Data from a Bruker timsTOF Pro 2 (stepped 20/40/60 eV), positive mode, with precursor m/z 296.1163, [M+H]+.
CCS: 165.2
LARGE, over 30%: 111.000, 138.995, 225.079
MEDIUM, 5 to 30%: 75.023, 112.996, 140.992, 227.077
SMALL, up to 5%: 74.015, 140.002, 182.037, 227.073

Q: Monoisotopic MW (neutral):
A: 295.1088
Q: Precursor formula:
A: C14H19ClN3O2+
Q: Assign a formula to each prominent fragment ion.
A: 225.079 C11H14ClN2O+, 138.995 C7H4ClO+, 111.000 C6H4Cl+
Q: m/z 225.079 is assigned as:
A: C11H14ClN2O+
Q: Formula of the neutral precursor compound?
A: C14H18ClN3O2
Q: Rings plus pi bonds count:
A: 7
Q: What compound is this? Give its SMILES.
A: CCNC(=O)N1CCN(C(=O)c2ccccc2Cl)CC1
